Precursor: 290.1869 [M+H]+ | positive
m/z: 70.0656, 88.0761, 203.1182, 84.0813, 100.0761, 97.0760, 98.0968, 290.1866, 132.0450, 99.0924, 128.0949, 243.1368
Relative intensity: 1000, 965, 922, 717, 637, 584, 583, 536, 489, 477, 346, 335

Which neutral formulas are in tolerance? C13H24FN3O3 (-1.9 ppm), C16H23N3O2 (+2.1 ppm), C11H24ClN7 (+5.0 ppm), C9H20FN9O (+7.4 ppm), C13H27N3O2S (-9.6 ppm); 9 CHNOPSFCl formulas within 10 ppm. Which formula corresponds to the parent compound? C16H23N3O2. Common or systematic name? 4-{3-[4-(2-hydroxyethyl)piperazin-1-yl]propoxy}benzonitrile. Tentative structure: N#Cc1ccc(OCCCN2CCN(CCO)CC2)cc1. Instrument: Bruker timsTOF Pro 2. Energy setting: 40 eV. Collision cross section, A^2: 174.3.
